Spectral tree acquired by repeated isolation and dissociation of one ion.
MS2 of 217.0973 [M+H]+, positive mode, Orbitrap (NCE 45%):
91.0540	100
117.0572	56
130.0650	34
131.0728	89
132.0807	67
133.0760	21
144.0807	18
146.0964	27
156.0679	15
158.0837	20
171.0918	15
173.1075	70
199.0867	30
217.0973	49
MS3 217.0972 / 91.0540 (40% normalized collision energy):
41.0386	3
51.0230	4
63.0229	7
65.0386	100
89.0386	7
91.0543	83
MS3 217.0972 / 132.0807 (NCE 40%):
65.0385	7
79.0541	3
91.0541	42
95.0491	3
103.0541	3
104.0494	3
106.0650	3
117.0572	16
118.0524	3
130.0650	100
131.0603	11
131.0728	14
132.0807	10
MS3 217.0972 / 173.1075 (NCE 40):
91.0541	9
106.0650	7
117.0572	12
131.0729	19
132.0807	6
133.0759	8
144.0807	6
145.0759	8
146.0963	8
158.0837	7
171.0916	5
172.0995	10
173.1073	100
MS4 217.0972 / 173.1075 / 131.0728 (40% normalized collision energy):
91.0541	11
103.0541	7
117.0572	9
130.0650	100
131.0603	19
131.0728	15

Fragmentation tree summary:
C12H13N2O2+, minus C5H6N2O2 gives C7H7+
C12H13N2O2+, minus CO2 gives C11H13N2+, minus C2H4N gives C9H9N+
Formula	C12H12N2O2
Smiles	Cc1c(C(=O)O)cnn1-c1ccccc1C
